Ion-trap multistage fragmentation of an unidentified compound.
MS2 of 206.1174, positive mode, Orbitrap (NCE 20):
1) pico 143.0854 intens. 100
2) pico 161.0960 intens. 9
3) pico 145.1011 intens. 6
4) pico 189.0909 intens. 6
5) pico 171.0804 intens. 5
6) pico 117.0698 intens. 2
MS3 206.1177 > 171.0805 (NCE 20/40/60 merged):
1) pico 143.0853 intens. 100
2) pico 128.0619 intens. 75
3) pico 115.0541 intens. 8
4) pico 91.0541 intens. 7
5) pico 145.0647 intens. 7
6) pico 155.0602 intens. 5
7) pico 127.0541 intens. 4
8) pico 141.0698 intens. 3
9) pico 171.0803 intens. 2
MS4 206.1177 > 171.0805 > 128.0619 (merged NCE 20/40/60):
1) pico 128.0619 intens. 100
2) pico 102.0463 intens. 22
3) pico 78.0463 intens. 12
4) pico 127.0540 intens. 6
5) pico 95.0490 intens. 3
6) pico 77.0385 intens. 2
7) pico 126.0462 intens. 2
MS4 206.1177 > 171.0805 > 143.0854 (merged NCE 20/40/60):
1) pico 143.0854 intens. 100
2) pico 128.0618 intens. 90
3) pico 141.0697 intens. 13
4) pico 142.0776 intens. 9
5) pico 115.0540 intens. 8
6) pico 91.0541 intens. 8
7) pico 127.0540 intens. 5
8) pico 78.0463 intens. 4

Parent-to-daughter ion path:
C12H16NO2+ -(H5NO)-> C12H11O+ -(C2H3O)-> C10H8+
C12H16NO2+ -(H5NO)-> C12H11O+ -(CO)-> C11H11+
- Adduct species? [M+H]+
- What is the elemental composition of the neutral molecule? C12H15NO2
- What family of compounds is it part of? Organic acids and derivatives / Carboxylic acids and derivatives
- Report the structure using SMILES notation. NC1(C(=O)O)CCCCc2ccccc21
- Assigned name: 5-Amino-6,7,8,9-tetrahydro-5H-benzocycloheptene-5-carboxylic acid
